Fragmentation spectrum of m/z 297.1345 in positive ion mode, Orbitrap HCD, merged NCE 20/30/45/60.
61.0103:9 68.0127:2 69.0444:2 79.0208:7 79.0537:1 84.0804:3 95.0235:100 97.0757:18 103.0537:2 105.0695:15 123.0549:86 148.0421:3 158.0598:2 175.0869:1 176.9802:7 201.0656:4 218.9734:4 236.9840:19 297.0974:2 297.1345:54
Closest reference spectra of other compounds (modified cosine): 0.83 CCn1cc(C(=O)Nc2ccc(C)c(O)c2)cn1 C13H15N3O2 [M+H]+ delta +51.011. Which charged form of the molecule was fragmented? [M+H]+. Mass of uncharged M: 296.1273. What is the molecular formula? C16H16N4O2. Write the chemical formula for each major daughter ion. 201.0656 C11H9N2O2+, 123.0549 C6H7N2O+, 97.0757 C5H9N2+, 95.0235 C4H3N2O+. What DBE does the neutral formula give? 11. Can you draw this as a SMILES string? c1cc(-c2ncco2)cc(NC(=O)c2cnn(CC)c2)c1C.
